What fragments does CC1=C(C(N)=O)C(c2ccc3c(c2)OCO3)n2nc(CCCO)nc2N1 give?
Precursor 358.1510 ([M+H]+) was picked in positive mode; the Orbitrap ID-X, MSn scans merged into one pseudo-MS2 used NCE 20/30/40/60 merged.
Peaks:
• 43.0291 → 37
• 63.0228 → 169
• 87.0228 → 77
• 97.0507 → 55
• 113.0385 → 487
• 115.0542 → 195
• 125.0820 → 175
• 141.0334 → 435
• 143.0491 → 139
• 143.0926 → 205
• 149.0820 → 191
• 151.0613 → 131
• 167.0926 → 78
• 171.0440 → 172
• 173.0597 → 49
• 199.0389 → 1000
• 216.0654 → 477
• 323.1137 → 162
• 341.1241 → 270
• 358.1504 → 205
